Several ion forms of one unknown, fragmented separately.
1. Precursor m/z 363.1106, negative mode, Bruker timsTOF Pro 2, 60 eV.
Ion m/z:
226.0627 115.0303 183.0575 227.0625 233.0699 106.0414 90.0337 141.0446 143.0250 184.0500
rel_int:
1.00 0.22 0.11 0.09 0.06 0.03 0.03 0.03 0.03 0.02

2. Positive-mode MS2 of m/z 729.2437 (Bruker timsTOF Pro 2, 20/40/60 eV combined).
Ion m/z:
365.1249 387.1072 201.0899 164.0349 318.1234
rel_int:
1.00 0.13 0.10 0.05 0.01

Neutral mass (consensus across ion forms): 364.1179 from 363.1106 as [M-H]-; 364.1182 from 729.2437 as [2M+H]+
FORMULA: C19H16N4O4
FRAGMENTS: from the [2M+H]+ precursor, 365.1249 C19H17N4O4+; 164.0349 C8H6NO3+
NAME: 3-methyl-N-[3-(4-methyl-6-oxo-1,6-dihydropyrimidin-2-yl)phenyl]-2-nitrobenzamide
SMILES: Cc1cc(=O)[nH]c(-c2cccc(NC(=O)c3cccc(C)c3[N+](=O)[O-])c2)n1
